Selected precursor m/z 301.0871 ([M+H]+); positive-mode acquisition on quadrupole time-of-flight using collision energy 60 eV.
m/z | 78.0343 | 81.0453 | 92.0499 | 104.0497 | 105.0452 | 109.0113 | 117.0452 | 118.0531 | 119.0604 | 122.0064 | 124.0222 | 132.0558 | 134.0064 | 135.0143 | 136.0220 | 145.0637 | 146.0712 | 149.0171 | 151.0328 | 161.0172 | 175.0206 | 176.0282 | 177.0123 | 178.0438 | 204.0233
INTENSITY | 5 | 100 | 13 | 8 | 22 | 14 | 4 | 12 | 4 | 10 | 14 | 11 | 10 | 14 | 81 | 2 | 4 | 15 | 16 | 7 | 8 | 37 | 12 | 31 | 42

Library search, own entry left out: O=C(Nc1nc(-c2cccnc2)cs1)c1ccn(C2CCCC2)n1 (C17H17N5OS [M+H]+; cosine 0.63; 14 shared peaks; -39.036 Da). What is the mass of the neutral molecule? 300.0793. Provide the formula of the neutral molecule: C13H12N6OS. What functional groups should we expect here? urea; pyridine; imidazole; thiazole. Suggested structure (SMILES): O=C(NCc1ncc[nH]1)Nc1nc(-c2cccnc2)cs1.
